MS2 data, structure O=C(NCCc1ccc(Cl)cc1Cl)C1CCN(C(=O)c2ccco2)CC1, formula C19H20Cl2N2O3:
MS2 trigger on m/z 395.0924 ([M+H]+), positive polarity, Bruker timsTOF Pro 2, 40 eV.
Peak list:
s >30%: 95.013 [C5H3O2+]	178.087 [C10H12NO2+]
m 5-30%: 124.040 [C6H6NO2+]	172.993 [C8H7Cl2+]	206.081 [C11H12NO3+]
w <5%: 110.061 [C6H8NO+]	112.076 [C6H10NO+]
CCS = 182.0
